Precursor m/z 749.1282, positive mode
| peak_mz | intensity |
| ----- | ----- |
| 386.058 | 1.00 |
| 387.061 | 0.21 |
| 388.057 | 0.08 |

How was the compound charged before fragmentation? [2M+Na]+. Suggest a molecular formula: C16H14FN3O4S. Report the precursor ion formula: C32H28F2N6NaO8S2+. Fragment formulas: 386.058 C16H14FN3NaO4S+. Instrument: Bruker timsTOF Pro 2. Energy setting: 20/40/60 eV combined. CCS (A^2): 271.8.
